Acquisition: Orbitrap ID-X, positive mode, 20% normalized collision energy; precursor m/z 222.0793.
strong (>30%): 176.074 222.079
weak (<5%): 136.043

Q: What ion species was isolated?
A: [M+H]+
Q: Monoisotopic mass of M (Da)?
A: 221.0722
Q: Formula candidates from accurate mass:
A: C11H12ClN3 (+0.2 ppm), C8H15NO4S (-0.7 ppm), C6H9F2N5O2 (-1.8 ppm), C9H8FN5O (+3.3 ppm), C8H13ClFN3O (-5.0 ppm); 6 CHNOPSFCl formulas within 5 ppm
Q: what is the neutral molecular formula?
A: C8H15NO4S
Q: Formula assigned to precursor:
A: C8H16NO4S+
Q: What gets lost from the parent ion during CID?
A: CH2O2 (formic acid (or H2O + CO)) to 176.074
Q: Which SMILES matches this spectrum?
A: CC(C)(C(=O)O)N1CCS(=O)(=O)CC1
